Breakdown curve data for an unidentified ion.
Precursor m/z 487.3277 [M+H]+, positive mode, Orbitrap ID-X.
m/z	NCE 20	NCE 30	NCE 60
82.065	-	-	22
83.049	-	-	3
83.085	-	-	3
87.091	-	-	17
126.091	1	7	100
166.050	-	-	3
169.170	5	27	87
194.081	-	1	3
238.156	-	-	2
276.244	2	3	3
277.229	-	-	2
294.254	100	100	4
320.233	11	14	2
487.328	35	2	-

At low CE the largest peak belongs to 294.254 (C17H32N3O+); by high CE, 126.091 (C7H12NO+) is largest.
1. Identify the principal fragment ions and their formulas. 320.233 C18H30N3O2+; 294.254 C17H32N3O+; 169.170 C10H21N2+; 126.091 C7H12NO+; 87.091 C4H11N2+; 82.065 C5H8N+
2. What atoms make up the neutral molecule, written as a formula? C27H42N4O4
3. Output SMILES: C1CN(C2CCCCC2)CCN1C(=O)CC1CCN(C(=O)c2[nH]c(C)c(C(=O)OCC)c2C)CC1
